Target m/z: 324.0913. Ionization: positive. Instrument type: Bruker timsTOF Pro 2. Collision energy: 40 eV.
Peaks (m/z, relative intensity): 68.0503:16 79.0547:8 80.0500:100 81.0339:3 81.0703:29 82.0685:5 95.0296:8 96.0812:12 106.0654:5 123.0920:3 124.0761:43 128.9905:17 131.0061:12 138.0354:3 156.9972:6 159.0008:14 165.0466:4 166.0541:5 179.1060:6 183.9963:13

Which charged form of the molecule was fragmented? [M+H]+
Formulas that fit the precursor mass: C8H14F5N5OS (+0.3 ppm), C15H15ClFN3O2 (+1.1 ppm), C9H16F3NO8 (+3.8 ppm), C9H15F5N3O2P (+5.6 ppm), C15H18ClN3OS (-5.8 ppm); 63 CHNOPSFCl formulas within 10 ppm
Give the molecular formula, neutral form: C15H15ClFN3O2
What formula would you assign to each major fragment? 159.0008 C7H5ClFO+, 128.9905 C6H3ClF+, 81.0703 C6H9+, 80.0500 C5H6N+, 68.0503 C4H6N+
The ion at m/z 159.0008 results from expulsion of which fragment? C8H11N3O
Structural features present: secondary amine; benzene ring; pyrrolidine; aryl fluoride; aryl chloride
Structure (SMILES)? Fc1cc(OCc2noc(C3CC4CCC3N4)n2)ccc1Cl
